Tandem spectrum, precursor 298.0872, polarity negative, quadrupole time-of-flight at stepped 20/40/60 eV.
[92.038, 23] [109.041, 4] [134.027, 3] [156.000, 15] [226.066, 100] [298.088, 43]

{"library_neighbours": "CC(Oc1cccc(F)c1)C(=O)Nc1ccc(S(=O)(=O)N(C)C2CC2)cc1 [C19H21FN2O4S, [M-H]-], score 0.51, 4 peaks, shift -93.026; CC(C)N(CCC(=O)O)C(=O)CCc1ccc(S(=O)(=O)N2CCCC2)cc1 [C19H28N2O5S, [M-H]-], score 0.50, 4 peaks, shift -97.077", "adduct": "[M-H]-", "neutral_mass": "299.0940", "candidate_formulas": "C12H17N3O4S (+1.7 ppm), C17H14FNO3 (-4.3 ppm), C9H16ClF2N5O2 (-5.3 ppm), C13H18FN3S2 (+6.2 ppm); 44 CHNOPSFCl formulas within 10 ppm", "formula": "C12H17N3O4S", "fragments": "226.066 C9H12N3O2S-, 156.000 C5H4N2O2S-, 134.027 C4H8NO2S-, 92.038 C5H4N2-", "rdbe": "6", "groups": "carboxylic acid; sulfonamide; pyridine; pyrrolidine", "smiles": "O=C(O)CCNc1cc(S(=O)(=O)N2CCCC2)ccn1"}
